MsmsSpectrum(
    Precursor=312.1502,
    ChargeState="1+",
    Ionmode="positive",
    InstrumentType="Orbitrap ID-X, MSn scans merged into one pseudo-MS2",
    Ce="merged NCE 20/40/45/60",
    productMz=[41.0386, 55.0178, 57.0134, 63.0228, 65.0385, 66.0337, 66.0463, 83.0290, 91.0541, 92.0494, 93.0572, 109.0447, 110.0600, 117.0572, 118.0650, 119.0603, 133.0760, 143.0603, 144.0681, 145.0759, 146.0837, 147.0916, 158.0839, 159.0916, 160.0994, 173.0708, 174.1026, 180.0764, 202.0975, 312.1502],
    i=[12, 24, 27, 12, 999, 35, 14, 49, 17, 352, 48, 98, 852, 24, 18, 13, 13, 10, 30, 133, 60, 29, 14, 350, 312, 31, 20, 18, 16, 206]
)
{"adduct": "[M+H]+", "formula": "C18H18FN3O", "fragments": "173.0708 C10H9N2O+; 146.0837 C9H10N2+; 145.0759 C9H9N2+; 144.0681 C9H8N2+; 109.0447 C7H6F+", "smiles": "Fc1ccc(CN(C)C(=O)c2c(C)nc3ccc(C)cn23)cc1"}
